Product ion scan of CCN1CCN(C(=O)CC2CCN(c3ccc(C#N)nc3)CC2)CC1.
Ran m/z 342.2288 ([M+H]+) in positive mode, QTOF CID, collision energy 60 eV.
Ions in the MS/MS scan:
strong (>30%): 184.0876 130.0404 115.1232
medium (5-30%): 72.0812 103.0293 132.0562 169.0638 182.0716 113.1075 87.0917 156.0560
CCS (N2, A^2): 175.1
